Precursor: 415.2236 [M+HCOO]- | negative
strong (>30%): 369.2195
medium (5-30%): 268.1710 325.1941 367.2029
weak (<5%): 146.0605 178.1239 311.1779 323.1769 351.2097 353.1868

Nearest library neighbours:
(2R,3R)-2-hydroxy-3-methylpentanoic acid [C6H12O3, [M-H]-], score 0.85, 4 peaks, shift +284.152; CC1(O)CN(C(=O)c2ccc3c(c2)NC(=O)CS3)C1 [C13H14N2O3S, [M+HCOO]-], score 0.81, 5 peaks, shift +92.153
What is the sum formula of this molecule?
C22H30N2O3
Major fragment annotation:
369.2195 C22H29N2O3-; 351.2097 C22H27N2O2-; 325.1941 C20H25N2O2-; 311.1779 C19H23N2O2-; 268.1710 C18H22NO-
Identify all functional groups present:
amide; alcohol; benzene ring
Q: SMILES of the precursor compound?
CC(O)CNC(=O)c1ccc(CNC(=O)C23CC4CC(CC(C4)C2)C3)cc1
Instrument:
Bruker timsTOF Pro 2
Which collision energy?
40 eV
Collision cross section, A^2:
205.6
